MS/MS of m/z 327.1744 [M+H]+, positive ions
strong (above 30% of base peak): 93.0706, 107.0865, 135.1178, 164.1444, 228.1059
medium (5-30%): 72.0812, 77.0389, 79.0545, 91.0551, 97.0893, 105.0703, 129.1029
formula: C16H26N2O3S
fragments: 228.1059 C11H18NO2S+, 164.1444 C11H18N+, 135.1178 C10H15+, 107.0865 C8H11+, 93.0706 C7H9+
smiles: O=S1(=O)CC23CCC(CC2N1CC(=O)N(C)C1CC1)C3(C)C
instrument: Bruker timsTOF Pro 2
collision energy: 40 eV
ccs: 173.3
